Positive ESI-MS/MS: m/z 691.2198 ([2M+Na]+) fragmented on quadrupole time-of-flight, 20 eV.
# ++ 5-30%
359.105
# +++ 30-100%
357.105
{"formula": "C17H19FN2O2S", "precursor_ion": "C34H38F2N4NaO4S2+"}
